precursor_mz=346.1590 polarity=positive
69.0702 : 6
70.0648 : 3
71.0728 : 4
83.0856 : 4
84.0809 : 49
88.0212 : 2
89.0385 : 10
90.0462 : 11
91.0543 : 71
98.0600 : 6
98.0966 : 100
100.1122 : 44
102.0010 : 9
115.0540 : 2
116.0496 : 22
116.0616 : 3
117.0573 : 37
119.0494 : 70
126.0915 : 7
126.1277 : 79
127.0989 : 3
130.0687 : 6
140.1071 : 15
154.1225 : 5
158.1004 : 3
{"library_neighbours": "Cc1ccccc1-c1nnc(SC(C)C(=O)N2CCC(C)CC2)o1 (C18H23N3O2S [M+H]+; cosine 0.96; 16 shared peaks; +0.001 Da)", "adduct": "[M+NH4]+", "neutral_mass": "328.1257", "formula": "C15H21FN2O3S", "fragments": "126.1277 C8H16N+; 98.0966 C6H12N+; 91.0543 C7H7+", "rdbe": "6", "groups": "amide, sulfonamide, benzene ring, aryl fluoride", "name": "N-cyclopropyl-2-fluoro-N-(3-methylbutyl)-5-sulfamoylbenzamide", "smiles": "CC(C)CCN(C(=O)c1cc(S(N)(=O)=O)ccc1F)C1CC1", "instrument": "Bruker timsTOF Pro 2", "collision_energy": "60 eV", "ccs": "187.1"}
